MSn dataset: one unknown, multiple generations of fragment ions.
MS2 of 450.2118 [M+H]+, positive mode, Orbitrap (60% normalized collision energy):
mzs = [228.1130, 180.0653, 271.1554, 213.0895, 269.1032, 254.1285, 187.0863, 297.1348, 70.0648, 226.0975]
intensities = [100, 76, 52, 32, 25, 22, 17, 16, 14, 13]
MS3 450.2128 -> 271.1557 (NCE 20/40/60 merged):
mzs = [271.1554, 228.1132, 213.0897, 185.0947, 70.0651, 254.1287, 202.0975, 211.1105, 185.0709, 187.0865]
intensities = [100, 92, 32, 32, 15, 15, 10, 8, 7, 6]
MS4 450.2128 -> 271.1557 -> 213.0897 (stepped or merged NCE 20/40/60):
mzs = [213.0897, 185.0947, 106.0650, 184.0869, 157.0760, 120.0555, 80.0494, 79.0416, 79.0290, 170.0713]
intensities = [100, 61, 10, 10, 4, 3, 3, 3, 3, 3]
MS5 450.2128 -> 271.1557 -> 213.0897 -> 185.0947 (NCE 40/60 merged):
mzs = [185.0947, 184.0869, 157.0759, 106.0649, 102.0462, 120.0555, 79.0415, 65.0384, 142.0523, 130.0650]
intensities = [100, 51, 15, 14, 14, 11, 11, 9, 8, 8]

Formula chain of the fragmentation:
C24H28N5O4+ -(C9H9NO3)-> C15H19N4O+ -(C3H8N)-> C12H11N3O+ -(CO)-> C11H11N3+
1. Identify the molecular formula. C24H27N5O4
2. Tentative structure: O(C)c1ccc(-c2ccc(N3CCN(C(=O)Nc4cc(OC)cc(OC)c4)CC3)nn2)cc1
